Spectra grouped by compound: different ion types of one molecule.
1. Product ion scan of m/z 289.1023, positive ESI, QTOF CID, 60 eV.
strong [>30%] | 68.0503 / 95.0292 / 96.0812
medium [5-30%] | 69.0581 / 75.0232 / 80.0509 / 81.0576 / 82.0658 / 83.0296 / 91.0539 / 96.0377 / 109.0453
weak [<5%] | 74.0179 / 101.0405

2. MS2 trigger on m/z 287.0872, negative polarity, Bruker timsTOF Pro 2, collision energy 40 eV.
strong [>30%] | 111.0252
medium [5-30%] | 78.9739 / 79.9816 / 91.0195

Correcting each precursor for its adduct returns 288.0950 from 289.1023 as [M+H]+; 288.0945 from 287.0872 as [M-H]-.
formula: C12H17FN2O3S
fragments: from the [M+H]+ precursor, 109.0453 C7H6F+; 96.0812 C6H10N+; 95.0292 C6H4F+; 91.0539 C7H7+; 68.0503 C4H6N+
smiles: NS(=O)(=O)C1CCN(CCOc2ccc(F)cc2)C1
